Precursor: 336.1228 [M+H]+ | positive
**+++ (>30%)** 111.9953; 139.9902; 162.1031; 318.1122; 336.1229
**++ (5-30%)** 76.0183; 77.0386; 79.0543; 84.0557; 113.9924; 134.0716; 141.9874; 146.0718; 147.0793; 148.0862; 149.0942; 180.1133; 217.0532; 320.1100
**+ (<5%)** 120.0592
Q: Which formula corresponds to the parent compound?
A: C15H18ClN5O2
Q: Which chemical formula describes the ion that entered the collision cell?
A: C15H19ClN5O2+
Q: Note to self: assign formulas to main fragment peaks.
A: 318.1122 C15H17ClN5O+, 162.1031 C9H12N3+, 111.9953 C5H3ClN+
Q: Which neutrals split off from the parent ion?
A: H2O (water) to 318.1122
Q: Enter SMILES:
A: C1(O)CC(c2nncn2C)CC1CNC(=O)c1cncc(Cl)c1
Q: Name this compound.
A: 5-chloro-N-{[(1R,2R,4S)-2-hydroxy-4-(4-methyl-4H-1,2,4-triazol-3-yl)cyclopentyl]methyl}pyridine-3-carboxamide
Q: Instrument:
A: Bruker timsTOF Pro 2
Q: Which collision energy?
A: 20/40/60 eV combined
Q: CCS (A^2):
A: 180.3
